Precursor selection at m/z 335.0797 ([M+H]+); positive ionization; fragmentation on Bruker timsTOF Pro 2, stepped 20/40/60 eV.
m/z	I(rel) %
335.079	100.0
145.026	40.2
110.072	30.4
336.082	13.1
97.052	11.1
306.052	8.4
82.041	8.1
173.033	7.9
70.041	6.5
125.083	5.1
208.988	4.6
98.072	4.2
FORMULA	C12H13F3N4O2S
SMILES	CCn1cnnc1CNS(=O)(=O)c1ccc(C(F)(F)F)cc1
NAME	N-[(4-ethyl-4H-1,2,4-triazol-3-yl)methyl]-4-(trifluoromethyl)benzene-1-sulfonamide
